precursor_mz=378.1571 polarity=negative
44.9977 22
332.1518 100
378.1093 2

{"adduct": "[M+HCOO]-", "candidate_formulas": "C19H19N5O (-0.2 ppm), C11H20F5N5O (+0.3 ppm), C15H24FNO6 (+0.4 ppm), C13H26F3NO3S (+1.0 ppm), C13H24ClF4N3 (-1.8 ppm); 18 CHNOPSFCl formulas within 5 ppm", "formula": "C19H19N5O", "precursor_ion": "C20H20N5O3-", "fragments": "332.1518 C19H18N5O-", "smiles": "Cc1cncc(CCC(=O)Nc2ccc(Nc3ncccn3)cc2)c1", "instrument": "Orbitrap ID-X", "collision_energy": "15% (normalized)"}
